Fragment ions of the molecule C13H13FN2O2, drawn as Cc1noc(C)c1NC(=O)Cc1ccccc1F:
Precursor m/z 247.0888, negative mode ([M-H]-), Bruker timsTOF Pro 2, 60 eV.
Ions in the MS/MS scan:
strong (>30%): 109.047 [C7H6F-] 135.025 [C8H4FO-]
medium (5-30%): 109.044 115.019 [C8H3O-]
Ion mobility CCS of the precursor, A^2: 177.8
